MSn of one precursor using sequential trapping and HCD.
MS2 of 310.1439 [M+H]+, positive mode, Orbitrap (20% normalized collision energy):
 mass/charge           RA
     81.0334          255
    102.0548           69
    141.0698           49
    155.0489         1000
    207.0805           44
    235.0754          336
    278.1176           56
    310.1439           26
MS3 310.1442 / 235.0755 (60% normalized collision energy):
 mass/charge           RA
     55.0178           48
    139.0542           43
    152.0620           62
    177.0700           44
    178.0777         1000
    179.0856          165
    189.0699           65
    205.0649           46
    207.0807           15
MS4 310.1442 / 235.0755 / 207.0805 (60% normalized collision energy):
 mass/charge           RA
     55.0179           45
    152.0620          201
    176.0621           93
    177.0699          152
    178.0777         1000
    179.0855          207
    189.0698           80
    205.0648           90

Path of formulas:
C19H20NO3+, minus C3H9NO gives C16H11O2+, minus CO gives C15H11O+
- Elemental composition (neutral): C19H19NO3
- Propose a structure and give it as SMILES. COCCN(Cc1ccoc1)C(=O)c1cccc2ccccc12
